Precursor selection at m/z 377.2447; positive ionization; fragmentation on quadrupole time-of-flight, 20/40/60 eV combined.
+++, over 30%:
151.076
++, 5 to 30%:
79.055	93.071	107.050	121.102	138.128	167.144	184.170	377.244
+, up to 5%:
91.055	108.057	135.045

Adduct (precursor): [M+H]+. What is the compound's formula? C21H32N2O4. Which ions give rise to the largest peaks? 184.170 C11H22NO+, 167.144 C11H19O+, 151.076 C9H11O2+, 138.128 C9H16N+, 121.102 C9H13+, 107.050 C7H7O+, 93.071 C7H9+, 79.055 C6H7+. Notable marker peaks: 107.050 = hydroxybenzyl; 91.055 = benzyl/tropylium. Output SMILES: C(=O)(NCc1ccc(OC)c(OC)c1)NC1CC(OCC)C12CCCCC2.
